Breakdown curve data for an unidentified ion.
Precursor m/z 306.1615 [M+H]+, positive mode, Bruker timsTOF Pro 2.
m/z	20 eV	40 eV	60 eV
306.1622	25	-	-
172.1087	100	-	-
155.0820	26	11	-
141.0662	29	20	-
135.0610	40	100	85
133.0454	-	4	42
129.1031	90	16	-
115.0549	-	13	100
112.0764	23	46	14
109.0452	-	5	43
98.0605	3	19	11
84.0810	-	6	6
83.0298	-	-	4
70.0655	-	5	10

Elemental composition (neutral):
C16H20FN3O2
Q: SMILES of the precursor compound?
CN1CC(NC(=O)NC2CCc3ccc(F)cc32)CCC1=O
